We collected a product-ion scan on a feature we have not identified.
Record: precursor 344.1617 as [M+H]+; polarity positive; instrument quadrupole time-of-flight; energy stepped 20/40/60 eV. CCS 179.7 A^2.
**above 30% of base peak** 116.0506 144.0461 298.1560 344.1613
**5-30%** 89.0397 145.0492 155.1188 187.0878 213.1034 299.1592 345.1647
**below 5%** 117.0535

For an [M+H]+ ion, the uncharged species has mass 344.1617 - 1.0073 = 343.1544 Da.
Formula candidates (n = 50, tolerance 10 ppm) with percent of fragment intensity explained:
C18H21N3O4 +3.5 ppm, 92%
C16H18FN7O -3.7 ppm, 91%
C16H23F2N3OS +4.2 ppm, 90%
C12H22N7O3P +6.6 ppm, 92%
C13H19F2N7O2 -7.0 ppm, 91%
Tie-break: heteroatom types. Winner C18H21N3O4 (+3.5 ppm, RDBE 10); runner-up C12H22N7O3P needs more element kinds.
Annotated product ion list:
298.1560 C17H20N3O2+, loss of formic acid (or H2O + CO) (CH2O2)
155.1188 C8H15N2O+, loss of C10H7NO3
144.0461 C9H6NO+, loss of C9H16N2O3
116.0506 C8H6N+, loss of C10H16N2O4
89.0397 C7H5+, loss of C11H17N3O4
Putative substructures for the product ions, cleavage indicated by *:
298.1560 *C1(N2CCN(C(=O)c3cccc(CC#N)c3)CC2)CCOC1
155.1188 *N1CCN(C2(*)CCOC2)CC1
144.0461 *C(=O)c1cccc(CC#N)c1
116.0506 *c1cccc(CC#N)c1
Best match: 3-{4-[3-(cyanomethyl)benzoyl]piperazin-1-yl}oxolane-3-carboxylic acid (C18H21N3O4), SMILES N#CCc1cccc(C(=O)N2CCN(C3(C(=O)O)CCOC3)CC2)c1
